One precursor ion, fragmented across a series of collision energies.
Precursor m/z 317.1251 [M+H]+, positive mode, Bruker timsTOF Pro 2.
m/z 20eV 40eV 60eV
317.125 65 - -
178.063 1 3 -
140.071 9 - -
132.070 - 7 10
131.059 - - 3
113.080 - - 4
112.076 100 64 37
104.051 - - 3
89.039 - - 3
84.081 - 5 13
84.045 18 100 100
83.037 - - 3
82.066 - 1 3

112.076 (C6H10NO+) rules the low-energy spectrum, and 84.045 (C4H6NO+) rules the high-energy one.
{"fragments": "132.070 C8H8N2+; 112.076 C6H10NO+; 84.081 C5H10N+; 84.045 C4H6NO+", "formula": "C15H16N4O4", "smiles": "CCN1CC(c2nc(-c3cc([N+](=O)[O-])ccc3C)no2)CC1=O"}
